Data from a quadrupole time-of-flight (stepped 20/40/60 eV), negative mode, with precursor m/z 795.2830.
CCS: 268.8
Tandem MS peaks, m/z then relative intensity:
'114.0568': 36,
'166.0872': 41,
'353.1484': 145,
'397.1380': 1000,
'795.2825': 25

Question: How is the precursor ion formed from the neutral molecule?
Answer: [2M-H]-
Question: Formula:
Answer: C19H21F3N2O4
Question: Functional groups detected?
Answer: carboxylic acid, amide, lactam, benzene ring, pyrrolidine, trifluoromethyl
Question: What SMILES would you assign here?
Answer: CN1C(=O)CCC(C(=O)N2CCC(C(=O)O)C2)C1c1ccc(C(F)(F)F)cc1
